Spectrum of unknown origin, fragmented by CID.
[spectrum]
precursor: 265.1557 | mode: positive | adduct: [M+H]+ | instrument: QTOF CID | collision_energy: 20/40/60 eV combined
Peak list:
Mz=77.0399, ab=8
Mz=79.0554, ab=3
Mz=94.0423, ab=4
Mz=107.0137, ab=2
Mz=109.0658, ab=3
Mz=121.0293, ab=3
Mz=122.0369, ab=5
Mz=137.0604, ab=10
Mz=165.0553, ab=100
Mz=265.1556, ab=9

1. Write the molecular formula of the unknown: C14H20N2O3
2. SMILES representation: COc1ccc(C(=O)N2CCC(CN)C2)cc1OC
